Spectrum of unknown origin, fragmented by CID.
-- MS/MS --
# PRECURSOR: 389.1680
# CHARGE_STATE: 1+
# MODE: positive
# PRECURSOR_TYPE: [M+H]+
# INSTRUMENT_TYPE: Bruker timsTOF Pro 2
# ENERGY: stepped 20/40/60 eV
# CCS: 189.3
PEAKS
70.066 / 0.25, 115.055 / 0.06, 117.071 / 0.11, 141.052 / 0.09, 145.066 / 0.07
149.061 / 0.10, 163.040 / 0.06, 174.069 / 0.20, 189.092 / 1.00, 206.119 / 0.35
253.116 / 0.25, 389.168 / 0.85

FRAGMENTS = 253.116 C13H15F2N2O+; 141.052 C8H7F2+; 70.066 C4H8N+
FORMULA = C21H22F2N2O3
RDBE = 11
GROUPS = urea, benzene ring, pyrrolidine
NAME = N-{[4-(difluoromethyl)phenyl]methyl}-2-(2,3-dihydro-1,4-benzodioxin-5-yl)pyrrolidine-1-carboxamide
SMILES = O=C(NCc1ccc(C(F)F)cc1)N1CCCC1c1cccc2c1OCCO2
